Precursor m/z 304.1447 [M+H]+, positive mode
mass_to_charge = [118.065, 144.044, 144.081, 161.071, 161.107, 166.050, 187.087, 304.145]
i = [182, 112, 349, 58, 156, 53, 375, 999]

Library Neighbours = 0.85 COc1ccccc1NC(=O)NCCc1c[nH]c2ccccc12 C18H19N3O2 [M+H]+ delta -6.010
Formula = C19H17N3O
Fragments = 187.087 C11H11N2O+, 161.107 C10H13N2+, 144.081 C10H10N+, 144.044 C9H6NO+, 118.065 C8H8N+
Smiles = O=C(NN=C1CCCc2ccccc21)c1c[nH]c2ccccc12
Instrument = Orbitrap ID-X
Collision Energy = NCE 20%
